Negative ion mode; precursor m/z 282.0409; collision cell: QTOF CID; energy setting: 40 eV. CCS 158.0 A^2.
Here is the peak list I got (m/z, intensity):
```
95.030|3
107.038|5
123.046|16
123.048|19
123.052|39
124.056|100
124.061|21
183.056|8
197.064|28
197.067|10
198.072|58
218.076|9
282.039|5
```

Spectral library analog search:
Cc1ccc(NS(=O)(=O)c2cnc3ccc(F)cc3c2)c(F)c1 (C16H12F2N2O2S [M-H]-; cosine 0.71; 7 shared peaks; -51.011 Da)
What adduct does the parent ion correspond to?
[M-H]-
Assigned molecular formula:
C13H11F2NO2S
Structure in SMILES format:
Cc1cccc(F)c1NS(=O)(=O)c1ccccc1F
Annotated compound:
2-fluoro-N-(2-fluoro-6-methylphenyl)benzene-1-sulfonamide
